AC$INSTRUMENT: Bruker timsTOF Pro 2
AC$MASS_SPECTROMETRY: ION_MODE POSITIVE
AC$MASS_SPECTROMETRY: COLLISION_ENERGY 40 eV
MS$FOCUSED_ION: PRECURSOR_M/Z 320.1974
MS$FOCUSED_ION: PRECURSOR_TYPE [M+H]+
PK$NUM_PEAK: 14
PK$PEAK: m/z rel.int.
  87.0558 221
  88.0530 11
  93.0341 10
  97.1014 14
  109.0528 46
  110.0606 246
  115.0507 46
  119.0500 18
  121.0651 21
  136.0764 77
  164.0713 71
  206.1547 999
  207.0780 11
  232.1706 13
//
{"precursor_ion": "C17H26N3O3+", "formula": "C17H25N3O3", "groups": "amide; urea; benzene ring", "smiles": "C(Oc1ccc(NC(=O)C(C)NC(N)=O)cc1)C1CCCCC1", "name": "2-(carbamoylamino)-N-[4-(cyclohexylmethoxy)phenyl]propanamide"}
